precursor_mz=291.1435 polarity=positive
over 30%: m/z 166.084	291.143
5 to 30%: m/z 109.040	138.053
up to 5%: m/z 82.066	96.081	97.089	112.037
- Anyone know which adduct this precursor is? [M+H]+
- What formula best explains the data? C12H17F3N4O
- Assigned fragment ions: 166.084 C7H11F3N+, 138.053 C5H7F3N+, 109.040 C5H5N2O+, 97.089 C6H11N+, 96.081 C6H10N+
- Functional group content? amide; tertiary amine; piperidine; imidazole; trifluoromethyl
- Which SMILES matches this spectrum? CN1CC(NC(=O)c2cn(C)cn2)CCC1C(F)(F)F
- Instrument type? Bruker timsTOF Pro 2
- CE: stepped 20/40/60 eV
- CCS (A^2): 159.4
